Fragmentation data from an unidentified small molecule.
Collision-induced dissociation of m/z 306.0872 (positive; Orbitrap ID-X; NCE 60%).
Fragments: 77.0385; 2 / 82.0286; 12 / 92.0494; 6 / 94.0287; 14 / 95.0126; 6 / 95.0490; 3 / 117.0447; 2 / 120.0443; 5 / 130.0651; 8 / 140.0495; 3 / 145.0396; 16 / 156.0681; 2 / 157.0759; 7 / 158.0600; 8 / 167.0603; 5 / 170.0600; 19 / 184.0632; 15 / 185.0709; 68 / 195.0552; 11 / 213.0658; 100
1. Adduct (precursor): [M+H]+
2. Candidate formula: C17H11N3O3
3. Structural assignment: O=c1c2ccccc2nc(-c2ccco2)n1N=Cc1ccco1
